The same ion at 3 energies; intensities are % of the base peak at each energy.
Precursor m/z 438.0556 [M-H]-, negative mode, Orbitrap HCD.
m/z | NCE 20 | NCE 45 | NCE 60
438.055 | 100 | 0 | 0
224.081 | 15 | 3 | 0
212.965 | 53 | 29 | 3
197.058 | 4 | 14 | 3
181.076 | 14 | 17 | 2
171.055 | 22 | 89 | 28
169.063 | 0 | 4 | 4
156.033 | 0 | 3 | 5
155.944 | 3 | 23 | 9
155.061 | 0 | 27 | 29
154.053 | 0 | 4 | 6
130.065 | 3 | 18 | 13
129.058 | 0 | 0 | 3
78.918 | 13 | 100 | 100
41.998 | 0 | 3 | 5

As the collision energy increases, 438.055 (C20H17BrN5O2-) gives way to 78.918 (Br-) as the dominant ion.
FRAGMENTS: 224.081 C13H10N3O-; 197.058 C11H7N3O-; 155.944 C5H3BrN-; 130.065 C9H8N-; 78.918 Br-
FORMULA: C20H18BrN5O2
SMILES: Cc1ccc2[nH]c(-c3nc(CCN(C)C(=O)c4cncc(Br)c4)no3)cc2c1
NAME: 5-BROMO-N-METHYL-N-{2-[5-(5-METHYL-1H-INDOL-2-YL)-1,2,4-OXADIAZOL-3-YL]ETHYL}PYRIDINE-3-CARBOXAMIDE
